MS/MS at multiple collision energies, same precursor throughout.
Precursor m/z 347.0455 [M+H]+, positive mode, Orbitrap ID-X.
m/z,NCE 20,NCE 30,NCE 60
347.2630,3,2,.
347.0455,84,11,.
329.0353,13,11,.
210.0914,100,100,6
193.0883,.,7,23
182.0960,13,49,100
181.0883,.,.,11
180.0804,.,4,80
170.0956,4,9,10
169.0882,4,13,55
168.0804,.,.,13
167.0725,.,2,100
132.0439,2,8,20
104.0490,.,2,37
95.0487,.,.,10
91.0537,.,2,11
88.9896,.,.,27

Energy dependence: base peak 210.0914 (C14H12NO+) at low CE -> 167.0725 (C12H9N+) at high CE.
FRAGMENTS	329.0353 C16H11Cl2N4+, 210.0914 C14H12NO+, 193.0883 C14H11N+, 182.0960 C13H12N+, 181.0883 C13H11N+, 180.0804 C13H10N+, 170.0956 C12H12N+, 169.0882 C12H11N+
FORMULA	C16H12Cl2N4O
NAME	2-(3,5-dichloro-1H-1,2,4-triazol-1-yl)-N,N-diphenylacetamide
SMILES	O=C(Cn1nc(Cl)nc1Cl)N(c1ccccc1)c1ccccc1
